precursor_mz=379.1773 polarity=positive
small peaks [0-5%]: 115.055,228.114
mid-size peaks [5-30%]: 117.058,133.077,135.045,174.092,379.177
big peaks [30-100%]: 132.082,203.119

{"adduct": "[M+H]+", "neutral_mass": "378.1692", "candidate_formulas": "C18H31FO3S2 (+0.4 ppm), C21H22N4O3 (+2.2 ppm), C11H28FN4O7P (+5.4 ppm), C18H32ClO4P (-7.0 ppm), C16H20F2N8O (-7.4 ppm); 88 CHNOPSFCl formulas within 10 ppm", "formula": "C21H22N4O3", "precursor_ion": "C21H23N4O3+", "fragments": "203.119 C12H15N2O+; 174.092 C11H12NO+; 132.082 C9H10N+", "smiles": "COc1ccc(-c2nc(CN3CCc4c(cccc4NC(C)=O)C3)no2)cc1", "instrument": "Bruker timsTOF Pro 2", "collision_energy": "stepped 20/40/60 eV", "ccs": "198.5"}
